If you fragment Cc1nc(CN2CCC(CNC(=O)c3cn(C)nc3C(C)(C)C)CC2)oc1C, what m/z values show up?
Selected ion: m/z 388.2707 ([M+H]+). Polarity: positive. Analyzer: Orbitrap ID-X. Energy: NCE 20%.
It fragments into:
# +++, > 30 %
165.1024 [C9H13N2O+]	388.2705 [C21H34N5O2+]
# ++, 5–30 %
279.2186 [C15H27N4O+]	291.2187 [C16H27N4O+]
# +, ≤ 5 %
110.0600 [C6H8NO+]	207.1501 [C12H19N2O+]	250.1544 [C13H20N3O2+]
